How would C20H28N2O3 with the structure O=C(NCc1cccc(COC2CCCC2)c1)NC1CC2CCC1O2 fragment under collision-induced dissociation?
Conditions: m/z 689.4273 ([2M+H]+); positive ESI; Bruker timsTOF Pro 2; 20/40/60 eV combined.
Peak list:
96.0820 70 C6H10N+
114.0928 266 C6H12NO+
259.1444 359 C15H19N2O2+
345.2178 999 C20H29N2O3+
Collision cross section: 249.5
